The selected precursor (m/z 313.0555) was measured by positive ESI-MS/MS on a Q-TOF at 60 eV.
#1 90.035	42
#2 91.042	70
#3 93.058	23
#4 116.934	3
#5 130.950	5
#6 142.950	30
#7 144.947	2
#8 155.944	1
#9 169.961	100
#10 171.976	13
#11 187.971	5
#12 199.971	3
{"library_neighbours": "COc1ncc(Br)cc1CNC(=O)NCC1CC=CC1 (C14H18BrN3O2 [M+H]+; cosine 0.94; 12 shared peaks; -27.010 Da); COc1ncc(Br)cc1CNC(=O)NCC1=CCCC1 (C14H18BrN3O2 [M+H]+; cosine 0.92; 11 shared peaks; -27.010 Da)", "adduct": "[M+H]+", "neutral_mass": "312.0473", "formula": "C13H17BrN2O2", "fragments": "169.961 C6H5BrN+; 91.042 C6H5N+; 90.035 C6H4N+", "groups": "alcohol; methoxy; tertiary amine; pyridine; piperidine; pyrrolidine; aryl bromide", "smiles": "C(O)C1C2CN(Cc3cc(Br)cnc3OC)CC12"}
